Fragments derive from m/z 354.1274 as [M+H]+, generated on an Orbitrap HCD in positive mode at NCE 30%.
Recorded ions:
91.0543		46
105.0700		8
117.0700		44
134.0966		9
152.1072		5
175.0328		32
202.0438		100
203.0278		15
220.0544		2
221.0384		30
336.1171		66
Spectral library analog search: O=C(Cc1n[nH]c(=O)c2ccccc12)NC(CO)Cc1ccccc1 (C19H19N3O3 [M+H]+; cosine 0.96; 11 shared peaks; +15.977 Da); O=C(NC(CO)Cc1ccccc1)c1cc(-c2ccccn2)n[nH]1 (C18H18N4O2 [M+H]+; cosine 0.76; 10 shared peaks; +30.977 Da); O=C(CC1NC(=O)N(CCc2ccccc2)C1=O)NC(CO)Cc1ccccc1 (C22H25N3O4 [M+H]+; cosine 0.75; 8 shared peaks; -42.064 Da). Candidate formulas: C19H19N3O2S (+0.9 ppm), C11H23N5O4S2 (+2.8 ppm), C12H22ClFN5O2P (+5.0 ppm); 43 CHNOPSFCl formulas within 5 ppm. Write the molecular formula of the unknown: C19H19N3O2S. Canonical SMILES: O=C(Cc1csc(-c2ccccn2)n1)NC(CO)Cc1ccccc1.
